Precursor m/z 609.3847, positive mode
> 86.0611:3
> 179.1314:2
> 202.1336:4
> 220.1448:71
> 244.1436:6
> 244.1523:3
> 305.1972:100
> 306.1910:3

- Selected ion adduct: [2M+H]+
- Formula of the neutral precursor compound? C16H24N4O2
- Precursor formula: C32H49N8O4+
- Propose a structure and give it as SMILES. O=C(CC1COCCN1)Nc1cc(C2CC3CCC2C3)[nH]n1
- Can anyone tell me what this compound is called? N-(5-{bicyclo[2.2.1]heptan-2-yl}-1H-pyrazol-3-yl)-2-(morpholin-3-yl)acetamide
- Instrument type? Bruker timsTOF Pro 2
- Energy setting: stepped 20/40/60 eV
- Collision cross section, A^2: 256.6
